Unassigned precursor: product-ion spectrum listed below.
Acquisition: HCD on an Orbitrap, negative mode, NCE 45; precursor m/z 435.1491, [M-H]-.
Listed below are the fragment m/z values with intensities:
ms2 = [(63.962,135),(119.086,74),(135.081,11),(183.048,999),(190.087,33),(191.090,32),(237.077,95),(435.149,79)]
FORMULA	C23H24N4O3S
SMILES	COc1ccc2nc(-c3ccc(C)c(NS(=O)(=O)c4cc(C)c(C)cc4C)c3)cn2n1
